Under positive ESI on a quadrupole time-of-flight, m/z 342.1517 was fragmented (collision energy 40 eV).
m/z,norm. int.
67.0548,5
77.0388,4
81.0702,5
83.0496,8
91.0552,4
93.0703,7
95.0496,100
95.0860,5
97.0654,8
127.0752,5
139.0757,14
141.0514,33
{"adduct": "[M+H]+", "formula": "C17H21F2NO4", "groups": "carboxylic acid, amide, benzene ring, aryl fluoride", "smiles": "O=C(CCc1cccc(F)c1F)NCC(C(=O)O)C1CCOCC1"}
